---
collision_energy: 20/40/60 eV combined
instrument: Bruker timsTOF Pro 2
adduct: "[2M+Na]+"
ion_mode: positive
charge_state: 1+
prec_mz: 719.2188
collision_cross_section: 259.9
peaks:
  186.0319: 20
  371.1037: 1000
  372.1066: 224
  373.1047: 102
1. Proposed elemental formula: C17H20N2O4S
2. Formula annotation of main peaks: 371.1037 C17H20N2NaO4S+
3. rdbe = 9
4. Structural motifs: amide; sulfonamide; benzene ring; furan
5. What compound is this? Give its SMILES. CC(=O)N1c2ccc(S(=O)(=O)N(C)Cc3ccoc3)cc2CC1C
